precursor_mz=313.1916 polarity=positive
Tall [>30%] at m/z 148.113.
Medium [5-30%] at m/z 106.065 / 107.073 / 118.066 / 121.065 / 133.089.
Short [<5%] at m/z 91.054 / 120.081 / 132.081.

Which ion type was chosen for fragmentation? [M+H]+. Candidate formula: C19H24N2O2. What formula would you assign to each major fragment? 148.113 C10H14N+, 133.089 C9H11N+, 132.081 C9H10N+, 121.065 C8H9O+, 118.066 C8H8N+, 107.073 C7H9N+, 106.065 C7H8N+, 91.054 C7H7+. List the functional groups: amide, methoxy, benzene ring, pyridine. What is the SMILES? COc1cccc(CC(=O)NC(c2ncccc2C)C(C)C)c1. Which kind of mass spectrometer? Bruker timsTOF Pro 2. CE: 40 eV. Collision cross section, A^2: 176.3.
